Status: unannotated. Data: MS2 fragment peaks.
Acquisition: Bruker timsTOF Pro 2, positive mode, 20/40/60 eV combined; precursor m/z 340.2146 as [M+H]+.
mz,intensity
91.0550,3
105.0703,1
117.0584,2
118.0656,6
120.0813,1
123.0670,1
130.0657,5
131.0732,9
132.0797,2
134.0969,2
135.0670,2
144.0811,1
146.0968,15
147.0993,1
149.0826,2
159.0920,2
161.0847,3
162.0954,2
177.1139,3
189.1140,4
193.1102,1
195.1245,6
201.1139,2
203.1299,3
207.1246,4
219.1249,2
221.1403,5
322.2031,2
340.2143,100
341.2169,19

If [M+H]+ is correct, the neutral compound is 340.2146 - 1.0073 = 339.2073 Da.
How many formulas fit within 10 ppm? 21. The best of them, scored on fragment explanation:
C17H30N3O2P -0.7 ppm, 41%
C16H26FN5O2 +0.8 ppm, 70%
C19H25N5O +4.2 ppm, 70%
C19H33NS2 +5.5 ppm, 44%
C16H29N5OS -5.8 ppm, 68%
Result: C19H25N5O (+4.2 ppm, RDBE 10). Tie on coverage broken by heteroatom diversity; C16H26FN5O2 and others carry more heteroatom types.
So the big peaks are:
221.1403 C11H17N4O+, loss of C8H9N
195.1245 C9H15N4O+, loss of C10H11N
189.1140 C10H13N4+, loss of C9H13NO
146.0968 C10H12N+, loss of C9H14N4O
131.0732 C9H9N+, loss of C10H17N4O
130.0657 C9H8N+, loss of C10H18N4O
118.0656 C8H8N+, loss of C11H18N4O
Fragment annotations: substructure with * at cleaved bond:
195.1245 *N(*)c1cc(N2CCCC2CO)ncn1
146.0968 *CCN(C)c1ccccc1C*
Our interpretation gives {1-[6-(1-methyl-2,3,4,5-tetrahydro-1H-1,4-benzodiazepin-4-yl)pyrimidin-4-yl]pyrrolidin-2-yl}methanol (C19H25N5O): CN1CCN(c2cc(N3CCCC3CO)ncn2)Cc2ccccc21
